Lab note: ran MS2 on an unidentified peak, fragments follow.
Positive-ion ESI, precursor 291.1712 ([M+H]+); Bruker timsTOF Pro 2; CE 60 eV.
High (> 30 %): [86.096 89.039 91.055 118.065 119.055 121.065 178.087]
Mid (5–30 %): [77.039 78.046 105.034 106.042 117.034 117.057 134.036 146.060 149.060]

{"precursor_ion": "C16H23N2O3+", "fragments": "178.087 C10H12NO2+, 121.065 C8H9O+, 91.055 C7H7+", "formula": "C16H22N2O3", "rdbe": "7", "name": "methyl 4-methyl-3-{[2-oxo-2-(piperidin-1-yl)ethyl]amino}benzoate", "smiles": "COC(=O)c1ccc(C)c(NCC(=O)N2CCCCC2)c1"}
